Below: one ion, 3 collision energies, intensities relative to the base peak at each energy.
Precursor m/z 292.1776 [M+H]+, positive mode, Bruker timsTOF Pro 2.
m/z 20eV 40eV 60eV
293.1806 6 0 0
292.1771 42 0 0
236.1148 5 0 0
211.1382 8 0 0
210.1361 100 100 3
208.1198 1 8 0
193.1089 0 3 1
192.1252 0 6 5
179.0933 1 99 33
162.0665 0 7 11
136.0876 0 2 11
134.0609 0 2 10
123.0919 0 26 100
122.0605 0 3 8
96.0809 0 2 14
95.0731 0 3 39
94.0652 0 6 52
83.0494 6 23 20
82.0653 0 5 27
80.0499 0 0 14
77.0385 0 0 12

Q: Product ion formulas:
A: 210.1361 C9H16N5O+, 179.0933 C8H11N4O+, 162.0665 C8H8N3O+, 136.0876 C7H10N3+, 96.0809 C6H10N+, 95.0731 C6H9N+, 94.0652 C6H8N+, 83.0494 C5H7O+
Q: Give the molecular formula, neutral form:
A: C14H21N5O2
Q: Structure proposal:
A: CNC(=O)c1nc(C2CCN(C(=O)C3CC3C)CC2)n[nH]1
